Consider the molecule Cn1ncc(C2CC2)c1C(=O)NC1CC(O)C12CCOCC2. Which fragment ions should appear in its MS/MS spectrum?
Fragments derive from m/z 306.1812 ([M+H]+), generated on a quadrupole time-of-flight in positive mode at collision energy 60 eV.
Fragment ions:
# TALL (over 30%)
77.040 80.051 93.058 94.067 95.061 105.046 106.053 121.077 123.093
# MEDIUM (5 to 30%)
78.035 82.065 83.062 91.055 93.045 96.082 107.061
CCS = 176.8
